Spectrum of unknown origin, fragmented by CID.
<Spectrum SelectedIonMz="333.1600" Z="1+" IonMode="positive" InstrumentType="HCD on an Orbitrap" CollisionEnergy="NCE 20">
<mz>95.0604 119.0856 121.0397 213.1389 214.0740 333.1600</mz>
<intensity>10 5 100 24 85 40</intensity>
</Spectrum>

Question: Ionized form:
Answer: [M+H]+
Question: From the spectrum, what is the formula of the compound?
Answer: C21H20N2O2
Question: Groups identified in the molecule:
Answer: amide, benzene ring, pyridine
Question: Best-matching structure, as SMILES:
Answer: O=C(Nc1cccnc1)c1ccccc1OCc1ccccc1CC
Question: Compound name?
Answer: Ly93
